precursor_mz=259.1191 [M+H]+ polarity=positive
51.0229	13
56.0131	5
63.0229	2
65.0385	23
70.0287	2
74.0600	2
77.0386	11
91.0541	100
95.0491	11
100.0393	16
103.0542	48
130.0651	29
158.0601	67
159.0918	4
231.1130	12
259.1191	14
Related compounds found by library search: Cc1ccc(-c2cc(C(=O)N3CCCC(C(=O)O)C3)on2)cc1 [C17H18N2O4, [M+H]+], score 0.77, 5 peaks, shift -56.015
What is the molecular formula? C13H14N4O2
Which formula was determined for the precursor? C13H15N4O2+
Label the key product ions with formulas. 100.0393 C4H6NO2+; 91.0541 C7H7+; 77.0386 C6H5+
Does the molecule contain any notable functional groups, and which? amide, alcohol, benzene ring
Deduced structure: O=C(c1cn(Cc2ccccc2)nn1)N1CC(O)C1
Instrument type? Orbitrap ID-X, MSn scans merged into one pseudo-MS2
Which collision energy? merged NCE 15/20/40/60
